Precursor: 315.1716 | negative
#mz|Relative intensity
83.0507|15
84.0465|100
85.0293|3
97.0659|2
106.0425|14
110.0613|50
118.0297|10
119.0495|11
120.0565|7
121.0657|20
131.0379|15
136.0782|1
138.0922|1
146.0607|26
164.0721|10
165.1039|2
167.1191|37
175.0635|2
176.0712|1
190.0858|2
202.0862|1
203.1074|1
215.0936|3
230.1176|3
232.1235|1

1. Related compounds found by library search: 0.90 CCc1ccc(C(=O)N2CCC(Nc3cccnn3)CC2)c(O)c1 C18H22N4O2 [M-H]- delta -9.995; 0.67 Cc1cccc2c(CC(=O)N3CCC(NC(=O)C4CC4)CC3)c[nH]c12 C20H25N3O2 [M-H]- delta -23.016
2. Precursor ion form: [M-H]-
3. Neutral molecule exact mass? 316.1787
4. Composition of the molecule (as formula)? C18H24N2O3
5. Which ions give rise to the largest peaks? 167.1191 C9H15N2O-, 146.0607 C9H8NO-, 131.0379 C8H5NO-, 121.0657 C8H9O-, 110.0613 C6H8NO-, 106.0425 C7H6O-, 84.0465 C4H6NO-, 83.0507 C5H7O-
6. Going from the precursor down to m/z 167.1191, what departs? C9H8O2
7. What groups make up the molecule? amide, phenol, benzene ring, piperidine
8. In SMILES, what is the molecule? CCc1ccc(O)c(C(=O)N2CCC(NC(=O)C3CC3)CC2)c1
9. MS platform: Bruker timsTOF Pro 2
10. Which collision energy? 60 eV
11. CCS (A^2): 181.3
